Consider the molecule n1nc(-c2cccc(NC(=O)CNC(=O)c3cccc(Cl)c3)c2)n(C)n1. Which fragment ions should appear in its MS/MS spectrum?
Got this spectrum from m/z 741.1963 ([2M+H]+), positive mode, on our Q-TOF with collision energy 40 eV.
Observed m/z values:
30-100% at m/z 176.0938	371.1015.
5-30% at m/z 138.9952	168.0214	196.0162.
